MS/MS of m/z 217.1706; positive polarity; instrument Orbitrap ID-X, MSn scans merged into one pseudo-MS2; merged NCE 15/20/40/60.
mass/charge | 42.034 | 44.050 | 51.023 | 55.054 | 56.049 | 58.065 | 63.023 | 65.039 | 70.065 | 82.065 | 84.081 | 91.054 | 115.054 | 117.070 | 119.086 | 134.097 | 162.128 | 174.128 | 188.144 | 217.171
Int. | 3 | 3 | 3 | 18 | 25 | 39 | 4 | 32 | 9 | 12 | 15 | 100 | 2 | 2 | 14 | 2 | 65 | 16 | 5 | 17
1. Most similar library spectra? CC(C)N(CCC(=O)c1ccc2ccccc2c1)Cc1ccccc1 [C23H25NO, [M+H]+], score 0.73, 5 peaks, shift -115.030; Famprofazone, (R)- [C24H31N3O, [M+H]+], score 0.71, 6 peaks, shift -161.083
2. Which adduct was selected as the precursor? [M+H]+
3. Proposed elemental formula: C14H20N2
4. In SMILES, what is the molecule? c1ccc(C2CC2NC2CCNCC2)cc1
5. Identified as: GSK-LSD1
